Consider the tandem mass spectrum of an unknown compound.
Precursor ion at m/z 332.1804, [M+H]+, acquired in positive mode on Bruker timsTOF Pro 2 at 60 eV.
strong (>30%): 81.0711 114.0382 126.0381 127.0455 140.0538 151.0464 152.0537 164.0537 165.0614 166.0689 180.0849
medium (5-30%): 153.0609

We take [M+H]+, so the intact neutral weighs 332.1804 - 1.0073 = 331.1731 Da.
Candidates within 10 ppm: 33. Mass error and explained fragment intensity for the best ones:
C15H26FN3O2S +0.4 ppm, 100%
C16H30NO2PS -1.1 ppm, 100%
C18H25N3OS +3.9 ppm, 100%
C10H21N9O4 +4.4 ppm, 96%
C11H22FN9S +8.6 ppm, 100%
Coverage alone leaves C18H25N3OS and C11H22FN9S tied. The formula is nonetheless C18H25N3OS (+3.9 ppm, RDBE 8).
Explained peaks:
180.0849 C10H14NS+, loss of C8H12N2O
166.0689 C9H12NS+, loss of C9H14N2O
165.0614 C9H11NS+, loss of C9H15N2O
164.0537 C9H10NS+, loss of C9H16N2O
140.0538 C7H10NS+, loss of C11H16N2O
126.0381 C6H8NS+, loss of C12H18N2O
81.0711 C6H9+, loss of C12H17N3OS
Substructures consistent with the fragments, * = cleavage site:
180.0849 *CCCC(C*)c1nc(C)c(C)s1
126.0381 *C(*)c1nc(C)c(C)s1
81.0711 *C1(*)CCCCC1
Confirmed: Cc1nc(C2CCCN(C(=O)C3(C#N)CCCCC3)C2)sc1C (C18H25N3OS).
